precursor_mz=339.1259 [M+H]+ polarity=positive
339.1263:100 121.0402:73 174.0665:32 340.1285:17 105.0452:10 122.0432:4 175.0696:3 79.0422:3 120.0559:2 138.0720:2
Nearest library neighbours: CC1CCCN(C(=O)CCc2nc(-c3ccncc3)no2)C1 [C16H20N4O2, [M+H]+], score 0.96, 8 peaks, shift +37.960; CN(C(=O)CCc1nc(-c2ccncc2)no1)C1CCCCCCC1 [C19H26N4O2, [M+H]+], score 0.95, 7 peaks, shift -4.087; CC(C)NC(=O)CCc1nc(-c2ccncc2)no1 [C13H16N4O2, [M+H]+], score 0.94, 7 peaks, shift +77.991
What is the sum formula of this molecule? C18H15FN4O2
Major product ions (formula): 174.0665 C9H8N3O+
Proposed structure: CN1C(=O)CC(c2nc(-c3ccncc3)no2)C1c1ccc(F)cc1
Instrument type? Bruker timsTOF Pro 2
CE: 20/40/60 eV combined
CCS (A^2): 192.4
